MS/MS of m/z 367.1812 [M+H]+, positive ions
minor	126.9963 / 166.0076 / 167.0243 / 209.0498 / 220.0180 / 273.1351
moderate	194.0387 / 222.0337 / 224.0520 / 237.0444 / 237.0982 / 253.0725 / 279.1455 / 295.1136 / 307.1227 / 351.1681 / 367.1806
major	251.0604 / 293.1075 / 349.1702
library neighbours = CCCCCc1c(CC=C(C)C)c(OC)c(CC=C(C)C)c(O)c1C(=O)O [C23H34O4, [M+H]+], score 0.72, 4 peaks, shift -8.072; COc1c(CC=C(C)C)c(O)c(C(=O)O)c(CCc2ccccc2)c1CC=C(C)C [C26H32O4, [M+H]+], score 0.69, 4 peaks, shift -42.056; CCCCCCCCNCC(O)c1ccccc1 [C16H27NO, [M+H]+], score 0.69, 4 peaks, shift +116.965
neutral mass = 366.1726
candidate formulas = C15H31N2O4PS (-0.8 ppm), C22H23FN2O2 (-1.2 ppm), C9H22F4N8O3 (-3.2 ppm), C17H26N4O3S (+3.7 ppm), C17H29ClF2N2S (+8.5 ppm); 60 CHNOPSFCl formulas within 10 ppm
formula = C17H26N4O3S
fragments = 349.1702 C17H25N4O2S+, 307.1227 C14H19N4O2S+, 293.1075 C13H17N4O2S+, 251.0604 C10H11N4O2S+
neutral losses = H2O (water) to 349.1702
groups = alcohol, thioether, pyrimidine
smiles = CCCn1c(=O)n(C)c(=O)c2c(SCC(C)(C)O)nc(C(C)C)nc21
instrument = Bruker timsTOF Pro 2
collision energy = stepped 20/40/60 eV
ccs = 187.3
